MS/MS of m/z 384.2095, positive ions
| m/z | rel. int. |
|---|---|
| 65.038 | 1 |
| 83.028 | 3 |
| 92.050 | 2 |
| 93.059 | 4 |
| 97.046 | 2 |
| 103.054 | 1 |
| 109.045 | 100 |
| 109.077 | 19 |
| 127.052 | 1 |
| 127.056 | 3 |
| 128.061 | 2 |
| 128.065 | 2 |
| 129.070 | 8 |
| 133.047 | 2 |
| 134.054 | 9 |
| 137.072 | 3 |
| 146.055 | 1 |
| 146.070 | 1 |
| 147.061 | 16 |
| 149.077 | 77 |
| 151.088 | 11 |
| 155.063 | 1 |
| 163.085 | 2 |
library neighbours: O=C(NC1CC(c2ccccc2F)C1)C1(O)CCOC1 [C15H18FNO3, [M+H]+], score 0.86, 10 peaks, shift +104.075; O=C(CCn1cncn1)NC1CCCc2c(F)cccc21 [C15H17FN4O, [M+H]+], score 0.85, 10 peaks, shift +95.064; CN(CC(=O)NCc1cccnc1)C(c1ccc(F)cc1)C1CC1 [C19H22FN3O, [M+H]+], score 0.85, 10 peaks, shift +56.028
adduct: [M+H]+
candidate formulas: C22H26FN3O2 (+3.4 ppm), C14H30FN5O4S (+5.1 ppm), C19H30FN3O2S (-5.4 ppm); 52 CHNOPSFCl formulas within 10 ppm
formula: C22H26FN3O2
fragments: 149.077 C10H10F+, 147.061 C10H8F+, 134.054 C9H7F+, 129.070 C10H9+, 109.045 C7H6F+
groups: amide, tertiary amine, benzene ring, aryl fluoride
smiles: CCN(CC(=O)Nc1ccc(NC(C)=O)cc1)C1CCCc2ccc(F)cc21
name: N-(4-acetamidophenyl)-2-[ethyl(7-fluoro-1,2,3,4-tetrahydronaphthalen-1-yl)amino]acetamide
instrument: Bruker timsTOF Pro 2
collision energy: 60 eV
ccs: 191.4
